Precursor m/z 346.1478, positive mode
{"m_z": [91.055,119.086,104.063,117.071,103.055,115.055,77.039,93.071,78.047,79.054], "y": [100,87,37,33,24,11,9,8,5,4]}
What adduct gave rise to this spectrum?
[M+H]+
Anyone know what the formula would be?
C19H23NO3S
Which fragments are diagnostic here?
91.055 = benzyl/tropylium, 77.039 = phenyl
Report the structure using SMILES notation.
CCc1ccc(CNC(=O)Cc2cccc(S(=O)(=O)CC)c2)cc1
Instrument:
Bruker timsTOF Pro 2
Collision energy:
60 eV
CCS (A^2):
180.5
